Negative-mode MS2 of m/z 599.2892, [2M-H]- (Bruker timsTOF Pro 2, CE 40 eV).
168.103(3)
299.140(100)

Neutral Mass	300.1474
Formula	C17H20N2O3
Fragments	299.140 C17H19N2O3-
Smiles	N1(C(=O)c2c[nH]c(=O)c3ccccc23)CCC(C)C(CO)C1
Name	4-[3-(hydroxymethyl)-4-methylpiperidine-1-carbonyl]-1,2-dihydroisoquinolin-1-one
